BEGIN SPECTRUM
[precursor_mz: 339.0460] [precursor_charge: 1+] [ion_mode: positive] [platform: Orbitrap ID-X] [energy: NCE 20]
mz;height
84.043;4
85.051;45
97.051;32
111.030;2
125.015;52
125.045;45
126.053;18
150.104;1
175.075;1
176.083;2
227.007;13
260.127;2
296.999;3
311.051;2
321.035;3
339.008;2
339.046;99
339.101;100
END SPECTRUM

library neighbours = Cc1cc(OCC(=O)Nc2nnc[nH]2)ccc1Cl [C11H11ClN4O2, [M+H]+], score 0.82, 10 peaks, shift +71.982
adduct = [M+H]+
formula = C13H15BrN4O2
fragments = 125.045 C4H5N4O+; 97.051 C3H5N4+; 85.051 C2H5N4+
